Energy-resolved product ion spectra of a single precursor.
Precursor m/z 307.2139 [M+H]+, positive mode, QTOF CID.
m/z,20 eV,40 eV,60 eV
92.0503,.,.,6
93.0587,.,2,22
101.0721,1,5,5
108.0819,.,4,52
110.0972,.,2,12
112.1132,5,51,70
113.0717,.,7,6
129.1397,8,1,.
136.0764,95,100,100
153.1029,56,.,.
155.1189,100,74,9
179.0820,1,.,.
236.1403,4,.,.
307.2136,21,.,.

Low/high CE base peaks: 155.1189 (C8H15N2O+) / 136.0764 (C8H10NO+).
Q: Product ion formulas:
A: 155.1189 C8H15N2O+, 153.1029 C8H13N2O+, 136.0764 C8H10NO+, 112.1132 C7H14N+, 110.0972 C7H12N+, 108.0819 C7H10N+, 93.0587 C6H7N+
Q: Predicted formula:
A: C16H26N4O2
Q: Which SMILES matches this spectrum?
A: Cc1cc(C)[nH]c(=O)c1CNC(=O)NC(C)CN1CCCC1
